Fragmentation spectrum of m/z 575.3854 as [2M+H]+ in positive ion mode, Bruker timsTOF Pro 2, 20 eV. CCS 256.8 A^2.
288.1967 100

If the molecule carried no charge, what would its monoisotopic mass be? 287.1885
Formula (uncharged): C18H25NO2
Which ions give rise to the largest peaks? 288.1967 C18H26NO2+
